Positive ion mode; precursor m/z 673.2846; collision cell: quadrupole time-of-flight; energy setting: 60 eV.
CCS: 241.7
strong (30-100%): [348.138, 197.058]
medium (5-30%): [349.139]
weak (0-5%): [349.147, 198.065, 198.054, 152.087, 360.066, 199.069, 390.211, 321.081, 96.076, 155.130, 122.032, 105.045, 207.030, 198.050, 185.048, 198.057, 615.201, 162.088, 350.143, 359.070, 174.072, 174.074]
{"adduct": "[2M+Na]+", "formula": "C17H21F2NO3", "groups": "amide; phenol; alcohol; benzene ring; piperidine", "smiles": "O=C(c1ccc2c(c1O)CCCC2)N1CCC(F)(F)C(CO)C1"}
